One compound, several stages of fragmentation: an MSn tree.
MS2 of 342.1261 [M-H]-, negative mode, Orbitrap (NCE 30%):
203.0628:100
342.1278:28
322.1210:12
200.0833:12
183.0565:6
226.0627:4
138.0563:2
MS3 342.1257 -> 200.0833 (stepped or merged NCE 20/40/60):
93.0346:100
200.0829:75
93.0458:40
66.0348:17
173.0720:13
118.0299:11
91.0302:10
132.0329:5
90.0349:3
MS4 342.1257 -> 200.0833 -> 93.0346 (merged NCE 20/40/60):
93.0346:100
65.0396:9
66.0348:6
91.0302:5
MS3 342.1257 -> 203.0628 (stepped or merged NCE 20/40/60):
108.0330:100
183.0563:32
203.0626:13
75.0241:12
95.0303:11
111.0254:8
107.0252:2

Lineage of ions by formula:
C18H17FN3O3- -(C7H7FO2)-> C11H10N3O- -(C5H5N3)-> C6H5O-
C18H17FN3O3- -(C7H9NO2)-> C11H8FN2O-
- What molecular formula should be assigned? C18H18FN3O3
- Elucidated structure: O=C(CC1CCCC(=O)N1)Nc1ccc(Oc2ccccc2F)nc1
